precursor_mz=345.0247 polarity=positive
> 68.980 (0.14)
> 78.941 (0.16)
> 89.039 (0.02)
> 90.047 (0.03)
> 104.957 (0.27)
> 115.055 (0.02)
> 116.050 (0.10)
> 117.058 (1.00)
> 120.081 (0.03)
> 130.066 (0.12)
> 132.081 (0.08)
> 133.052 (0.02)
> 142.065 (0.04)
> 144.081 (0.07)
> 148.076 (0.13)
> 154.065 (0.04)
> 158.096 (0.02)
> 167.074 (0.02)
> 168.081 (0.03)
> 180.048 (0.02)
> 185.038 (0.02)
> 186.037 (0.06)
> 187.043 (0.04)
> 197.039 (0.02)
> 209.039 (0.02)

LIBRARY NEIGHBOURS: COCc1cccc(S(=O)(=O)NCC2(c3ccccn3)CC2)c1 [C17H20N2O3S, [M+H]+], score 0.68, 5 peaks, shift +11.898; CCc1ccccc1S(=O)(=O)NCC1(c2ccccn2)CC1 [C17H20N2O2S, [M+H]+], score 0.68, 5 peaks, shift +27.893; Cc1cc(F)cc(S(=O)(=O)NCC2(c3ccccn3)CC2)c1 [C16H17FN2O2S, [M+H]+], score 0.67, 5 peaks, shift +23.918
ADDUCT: [M+H]+
NEUTRAL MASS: 344.0168
FORMULA: C12H13ClN4O2S2
FRAGMENTS: 144.081 C10H10N+; 132.081 C9H10N+; 130.066 C9H8N+
SMILES: CC1Cc2cc(S(N)(=O)=O)ccc2N1Cc1nnsc1Cl
INSTRUMENT: Bruker timsTOF Pro 2
COLLISION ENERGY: 60 eV
CCS: 178.6
